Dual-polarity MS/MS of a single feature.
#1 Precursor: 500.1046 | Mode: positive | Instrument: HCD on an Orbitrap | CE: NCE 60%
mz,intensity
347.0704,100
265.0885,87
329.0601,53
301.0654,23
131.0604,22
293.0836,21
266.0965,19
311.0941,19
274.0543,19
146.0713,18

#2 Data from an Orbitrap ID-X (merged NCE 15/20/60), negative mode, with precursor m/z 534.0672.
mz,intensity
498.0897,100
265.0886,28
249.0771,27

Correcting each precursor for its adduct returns 499.0973 from 500.1046 as [M+H]+; 499.0978 from 534.0672 as [M+Cl]-.
Formula: C24H20Cl2FN5O2
Fragments: from the [M+H]+ precursor, 329.0601 C16H11ClFN4O+, 301.0654 C15H11ClFN4+, 293.0836 C16H10FN4O+, 265.0885 C15H10FN4+
Class: Organic acids and derivatives > Carboxylic acids and derivatives > Carboxylic acid derivatives
Name: VX-11e
Smiles: Cc1cnc(Nc2ccc(F)cc2Cl)nc1-c1c[nH]c(C(=O)NC(CO)c2cccc(Cl)c2)c1
